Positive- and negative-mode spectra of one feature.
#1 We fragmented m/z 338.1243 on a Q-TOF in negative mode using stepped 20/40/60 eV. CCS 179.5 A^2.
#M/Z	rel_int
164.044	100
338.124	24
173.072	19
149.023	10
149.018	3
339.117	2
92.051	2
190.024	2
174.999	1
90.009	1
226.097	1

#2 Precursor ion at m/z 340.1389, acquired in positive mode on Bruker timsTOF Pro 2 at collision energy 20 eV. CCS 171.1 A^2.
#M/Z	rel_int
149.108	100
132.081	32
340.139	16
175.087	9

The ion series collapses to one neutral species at 339.1316 from 338.1243 as [M-H]-; 339.1316 from 340.1389 as [M+H]+.
What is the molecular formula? C15H16F3N5O. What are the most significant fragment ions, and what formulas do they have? from the [M-H]- precursor, 173.072 C10H9N2O-, 164.044 C5H5F3N3-. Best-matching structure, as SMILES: FC(F)(F)c1nn(C)cc1NC(=O)NC1CCCc2cccnc21.
